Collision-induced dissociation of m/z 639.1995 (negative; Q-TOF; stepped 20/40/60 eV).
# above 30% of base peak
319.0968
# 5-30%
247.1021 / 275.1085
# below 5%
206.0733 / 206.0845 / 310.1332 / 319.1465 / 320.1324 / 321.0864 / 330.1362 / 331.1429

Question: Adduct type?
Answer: [2M-H]-
Question: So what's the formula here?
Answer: C15H17ClN4O2
Question: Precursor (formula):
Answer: C30H33Cl2N8O4-
Question: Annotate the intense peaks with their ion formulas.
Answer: 319.0968 C15H16ClN4O2-
Question: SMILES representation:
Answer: O=C(O)c1cccc(CN2CCCC(n3ccnn3)C2)c1Cl
